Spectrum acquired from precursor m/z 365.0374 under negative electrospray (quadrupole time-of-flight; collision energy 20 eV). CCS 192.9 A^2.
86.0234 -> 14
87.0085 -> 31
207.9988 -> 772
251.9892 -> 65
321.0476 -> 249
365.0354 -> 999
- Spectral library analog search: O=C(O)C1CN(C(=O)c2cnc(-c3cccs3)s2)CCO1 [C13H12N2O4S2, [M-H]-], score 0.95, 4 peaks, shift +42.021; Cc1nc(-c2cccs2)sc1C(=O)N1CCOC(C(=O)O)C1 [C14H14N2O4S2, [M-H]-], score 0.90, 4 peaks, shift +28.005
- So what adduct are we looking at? [M-H]-
- Formula: C16H15ClN2O4S
- Give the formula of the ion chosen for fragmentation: C16H14ClN2O4S-
- RDB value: 10
- Translate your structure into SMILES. Cc1nc(-c2cccc(Cl)c2)sc1C(=O)N1CCOC(C(=O)O)C1
- Molecule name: 4-[2-(3-chlorophenyl)-4-methyl-1,3-thiazole-5-carbonyl]morpholine-2-carboxylic acid
